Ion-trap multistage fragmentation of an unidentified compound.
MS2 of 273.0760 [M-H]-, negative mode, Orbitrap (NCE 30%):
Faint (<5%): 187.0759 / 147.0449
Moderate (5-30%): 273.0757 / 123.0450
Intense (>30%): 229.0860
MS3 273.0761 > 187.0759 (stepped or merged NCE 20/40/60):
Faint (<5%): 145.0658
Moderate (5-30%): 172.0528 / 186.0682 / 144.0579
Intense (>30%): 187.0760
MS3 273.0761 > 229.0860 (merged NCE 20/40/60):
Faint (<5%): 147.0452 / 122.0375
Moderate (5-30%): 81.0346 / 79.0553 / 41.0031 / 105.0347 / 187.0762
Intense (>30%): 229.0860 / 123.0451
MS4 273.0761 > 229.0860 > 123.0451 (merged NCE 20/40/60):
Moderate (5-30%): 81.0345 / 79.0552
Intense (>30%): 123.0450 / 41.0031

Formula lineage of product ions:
C15H13O5- -(C3H2O3)-> C12H11O2-
C15H13O5- -(CO2)-> C14H13O3- -(C7H6O)-> C7H7O2-
Q: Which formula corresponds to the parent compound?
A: C15H14O5
Q: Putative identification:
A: 10-deoxygerfelin
Q: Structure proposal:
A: Cc1cc(O)cc(Oc2cc(C)c(C(=O)O)c(O)c2)c1
